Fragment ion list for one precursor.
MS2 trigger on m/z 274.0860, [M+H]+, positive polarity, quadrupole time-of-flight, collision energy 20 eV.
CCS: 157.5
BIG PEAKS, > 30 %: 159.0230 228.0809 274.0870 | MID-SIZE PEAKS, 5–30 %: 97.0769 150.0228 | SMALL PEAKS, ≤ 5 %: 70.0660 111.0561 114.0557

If [M+H]+ is correct, the neutral compound is 274.0860 - 1.0073 = 273.0787 Da.
Accurate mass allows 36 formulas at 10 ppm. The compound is C10H15N3O4S (+1.5 ppm, 5 rings plus double bonds).
What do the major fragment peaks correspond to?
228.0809 C9H14N3O2S+, loss of formic acid (or H2O + CO) (CH2O2)
159.0230 C5H7N2O2S+, loss of C5H9NO2
150.0228 C4H8NO3S+, loss of C6H8N2O
97.0769 C5H9N2+, loss of C5H7NO4S
70.0660 C4H8N+, loss of C6H8N2O4S; pyrrolinium (proline/pyrrolidine immonium)
Likely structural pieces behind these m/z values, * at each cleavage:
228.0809 *C1CCCN1S(=O)(=O)c1cnn(C)c1C
159.0230 *S(=O)(=O)c1cnn(C)c1C
97.0769 *c1cnn(C)c1C
70.0660 *C1CCCN1*
Assigned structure C1CC(C(=O)O)N(S(=O)(=O)c2cnn(C)c2C)C1; molecular formula C10H15N3O4S.
